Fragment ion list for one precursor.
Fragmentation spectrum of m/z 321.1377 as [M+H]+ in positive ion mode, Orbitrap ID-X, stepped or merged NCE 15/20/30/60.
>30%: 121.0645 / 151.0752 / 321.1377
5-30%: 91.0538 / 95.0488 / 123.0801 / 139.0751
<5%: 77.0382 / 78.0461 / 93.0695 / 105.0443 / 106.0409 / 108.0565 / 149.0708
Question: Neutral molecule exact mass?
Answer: 320.1307
Question: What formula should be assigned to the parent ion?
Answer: C15H21N4O2S+
Question: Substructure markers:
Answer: 91.0538 = benzyl/tropylium
Question: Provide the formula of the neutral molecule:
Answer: C15H20N4O2S
Question: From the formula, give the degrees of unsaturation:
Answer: 8
Question: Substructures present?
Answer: methoxy; tertiary amine; benzene ring; piperazine
Question: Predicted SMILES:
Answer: N1(Cc2cc(OC)ccc2OC)CCN(c2nncs2)CC1
Question: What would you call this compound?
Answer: 1-[(2,5-dimethoxyphenyl)methyl]-4-(1,3,4-thiadiazol-2-yl)piperazine
